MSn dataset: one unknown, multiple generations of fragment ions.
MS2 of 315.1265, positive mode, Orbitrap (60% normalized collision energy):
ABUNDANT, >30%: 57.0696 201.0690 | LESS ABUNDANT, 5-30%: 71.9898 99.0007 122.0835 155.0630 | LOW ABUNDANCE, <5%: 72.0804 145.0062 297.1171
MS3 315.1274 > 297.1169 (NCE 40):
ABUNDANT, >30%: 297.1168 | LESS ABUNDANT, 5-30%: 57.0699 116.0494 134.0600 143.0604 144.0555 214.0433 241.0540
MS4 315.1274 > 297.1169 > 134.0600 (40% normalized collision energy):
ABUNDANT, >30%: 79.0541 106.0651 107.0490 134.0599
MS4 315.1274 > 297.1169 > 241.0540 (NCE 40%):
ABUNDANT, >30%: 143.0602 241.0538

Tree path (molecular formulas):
C16H19N4OS+ -(H2O)-> C16H17N4S+ -(C4H8)-> C12H9N4S+
Which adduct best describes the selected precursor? [M+H]+. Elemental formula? C16H18N4OS. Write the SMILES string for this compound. CC(C)CNc1nc(C(=O)Nc2cccc3[nH]ccc23)cs1.
